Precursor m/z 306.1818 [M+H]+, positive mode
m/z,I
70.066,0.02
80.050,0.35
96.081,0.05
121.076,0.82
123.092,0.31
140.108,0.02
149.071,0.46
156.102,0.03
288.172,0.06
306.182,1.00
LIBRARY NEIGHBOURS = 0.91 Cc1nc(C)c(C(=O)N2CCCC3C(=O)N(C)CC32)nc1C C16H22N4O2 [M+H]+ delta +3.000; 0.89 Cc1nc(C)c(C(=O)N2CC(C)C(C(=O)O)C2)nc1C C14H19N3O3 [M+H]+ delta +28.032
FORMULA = C16H23N3O3
GROUPS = carboxylic acid; amide; piperidine
SMILES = Cc1nc(C)c(C(=O)N2CCCC(CCC(=O)O)C2)nc1C
INSTRUMENT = Bruker timsTOF Pro 2
COLLISION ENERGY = 20/40/60 eV combined
CCS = 169.7
